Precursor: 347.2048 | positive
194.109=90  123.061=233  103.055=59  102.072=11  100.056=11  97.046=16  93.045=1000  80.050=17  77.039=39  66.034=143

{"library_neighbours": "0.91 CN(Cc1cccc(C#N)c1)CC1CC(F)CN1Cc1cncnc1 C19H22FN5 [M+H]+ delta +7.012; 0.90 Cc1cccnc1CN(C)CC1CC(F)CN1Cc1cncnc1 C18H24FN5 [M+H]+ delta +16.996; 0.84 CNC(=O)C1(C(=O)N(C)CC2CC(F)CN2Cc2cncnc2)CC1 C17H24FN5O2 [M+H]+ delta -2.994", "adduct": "[M+H]+", "formula": "C19H24F2N4", "fragments": "123.061 C8H8F+; 93.045 C5H5N2+; 66.034 C4H4N+", "diagnostic_ions": "77.039 = phenyl", "smiles": "Cc1ccc(F)c(CN(C)CC2CC(F)CN2Cc2cncnc2)c1", "instrument": "Bruker timsTOF Pro 2", "collision_energy": "60 eV", "ccs": "175.9"}
